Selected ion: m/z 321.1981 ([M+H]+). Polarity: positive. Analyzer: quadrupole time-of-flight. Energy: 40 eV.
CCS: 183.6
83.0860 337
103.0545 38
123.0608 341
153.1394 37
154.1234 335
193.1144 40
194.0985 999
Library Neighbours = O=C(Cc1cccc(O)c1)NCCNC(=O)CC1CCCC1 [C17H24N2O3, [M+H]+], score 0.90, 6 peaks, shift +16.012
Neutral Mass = 320.1900
Candidate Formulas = C18H25FN2O2 (+2.6 ppm), C8H23F3N8O2 (+3.8 ppm), C11H22F2N8O (+7.4 ppm), C13H28N4O3S (+8.2 ppm), C15H26F6 (-9.5 ppm); 19 CHNOPSFCl formulas within 10 ppm
Formula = C18H25FN2O2
Fragments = 194.0985 C11H13FNO+; 193.1144 C11H14FN2+; 154.1234 C9H16NO+; 123.0608 C8H8F+; 83.0860 C6H11+
Rdbe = 7
Smiles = CC(C(=O)NCCNC(=O)C1CCCCC1)c1cccc(F)c1
